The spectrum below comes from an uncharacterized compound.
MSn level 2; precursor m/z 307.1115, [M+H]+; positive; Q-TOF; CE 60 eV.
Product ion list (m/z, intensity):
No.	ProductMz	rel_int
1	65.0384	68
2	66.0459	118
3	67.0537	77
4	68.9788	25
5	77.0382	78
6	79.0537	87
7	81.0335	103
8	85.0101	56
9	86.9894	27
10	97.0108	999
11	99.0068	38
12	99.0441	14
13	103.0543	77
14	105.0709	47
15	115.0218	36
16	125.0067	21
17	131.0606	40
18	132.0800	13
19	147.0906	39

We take [M+H]+, so the intact neutral weighs 307.1115 - 1.0073 = 306.1042 Da.
Mass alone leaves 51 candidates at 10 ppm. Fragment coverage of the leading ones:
C15H18N2O3S +1.3 ppm, 100%
C10H13F3N6O2 -3.2 ppm, 99%
C9H19N6O2PS +4.7 ppm, 100%
C11H17F2N4O2P -4.9 ppm, 99%
C8H15FN8O2S +6.4 ppm, 100%
C15H18N2O3S and C9H19N6O2PS explain the fragments about equally well. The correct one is C15H18N2O3S (+1.3 ppm, RDBE 8).
Major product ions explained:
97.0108 C5H5S+, loss of C10H14N2O3
79.0537 C6H7+, loss of C9H12N2O3S
77.0382 C6H5+, loss of C9H14N2O3S; phenyl
67.0537 C5H7+, loss of C10H12N2O3S
66.0459 C5H6+, loss of C10H13N2O3S
Substructures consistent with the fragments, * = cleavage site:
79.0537 *c1ccc(*)cc1
77.0382 *c1ccc(*)cc1
Answer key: 2-{[3-(4-ethylphenyl)-1,2,4-oxadiazol-5-yl]methyl}-1lambda6-thiolane-1,1-dione (C15H18N2O3S); SMILES o1nc(-c2ccc(CC)cc2)nc1CC1CCCS1(=O)=O
Stereochemistry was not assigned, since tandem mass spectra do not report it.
